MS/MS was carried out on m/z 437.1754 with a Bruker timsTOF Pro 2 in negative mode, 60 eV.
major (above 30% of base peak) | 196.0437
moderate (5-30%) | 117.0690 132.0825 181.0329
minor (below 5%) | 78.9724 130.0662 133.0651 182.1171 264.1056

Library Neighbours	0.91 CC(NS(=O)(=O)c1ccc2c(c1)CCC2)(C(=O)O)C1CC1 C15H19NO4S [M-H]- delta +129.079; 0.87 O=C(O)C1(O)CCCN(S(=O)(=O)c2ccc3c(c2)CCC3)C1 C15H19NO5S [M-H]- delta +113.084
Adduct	[M+HCOO]-
Candidate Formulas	C20H28N2O4S (+0.6 ppm), C17H32ClF3O2S (+2.1 ppm), C20H25FN2O5 (+6.2 ppm), C17H32N2O4S2 (-8.0 ppm), C25H28O2S (-9.7 ppm); 104 CHNOPSFCl formulas within 10 ppm
Formula	C20H28N2O4S
Name	1-(2,3-dihydro-1H-indene-5-sulfonyl)-N-[(oxolan-3-yl)methyl]piperidine-4-carboxamide
Smiles	C1CCc2ccc(S(=O)(=O)N3CCC(C(=O)NCC4CCOC4)CC3)cc21
